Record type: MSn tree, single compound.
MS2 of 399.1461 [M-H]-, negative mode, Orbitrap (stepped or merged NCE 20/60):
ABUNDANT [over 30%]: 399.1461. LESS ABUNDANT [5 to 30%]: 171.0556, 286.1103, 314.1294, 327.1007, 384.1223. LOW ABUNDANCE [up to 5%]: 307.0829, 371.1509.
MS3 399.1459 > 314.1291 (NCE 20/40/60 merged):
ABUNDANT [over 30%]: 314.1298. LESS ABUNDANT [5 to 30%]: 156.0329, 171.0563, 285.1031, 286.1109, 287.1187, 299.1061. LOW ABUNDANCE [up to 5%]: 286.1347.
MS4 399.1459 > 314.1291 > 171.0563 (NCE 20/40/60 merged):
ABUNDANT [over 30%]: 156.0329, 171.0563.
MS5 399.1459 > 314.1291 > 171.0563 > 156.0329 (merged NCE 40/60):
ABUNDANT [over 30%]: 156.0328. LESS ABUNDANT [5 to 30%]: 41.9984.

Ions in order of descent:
C23H19N4O3- -(C3H3NO2)-> C20H16N3O-
1. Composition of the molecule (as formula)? C23H20N4O3
2. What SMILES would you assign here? CN1C(=O)C(c2c(-c3ccccc3)[nH]c3c2c(=O)n(C)c(=O)n3C)c2ccccc21
